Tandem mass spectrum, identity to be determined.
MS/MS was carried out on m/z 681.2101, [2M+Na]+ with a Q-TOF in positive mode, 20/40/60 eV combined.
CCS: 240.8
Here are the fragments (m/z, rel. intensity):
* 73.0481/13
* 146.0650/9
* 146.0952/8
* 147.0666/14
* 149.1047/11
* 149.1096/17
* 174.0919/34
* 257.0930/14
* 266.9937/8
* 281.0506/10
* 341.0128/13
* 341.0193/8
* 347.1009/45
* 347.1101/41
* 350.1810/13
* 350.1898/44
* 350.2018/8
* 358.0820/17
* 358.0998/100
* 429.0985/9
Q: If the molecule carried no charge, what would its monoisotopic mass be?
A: 329.1100
Q: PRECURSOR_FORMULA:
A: C26H28F6N10NaO4+
Q: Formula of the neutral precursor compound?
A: C13H14F3N5O2
Q: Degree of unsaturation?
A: 8
Q: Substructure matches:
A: amide, piperidine, pyrazole, pyrimidine, trifluoromethyl
Q: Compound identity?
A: 3-[2-methyl-5-(trifluoromethyl)piperidine-1-carbonyl]-1H,6H,7H-pyrazolo[4,3-d]pyrimidin-7-one
Q: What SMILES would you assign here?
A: CC1CCC(C(F)(F)F)CN1C(=O)c1n[nH]c2c(=O)[nH]cnc12
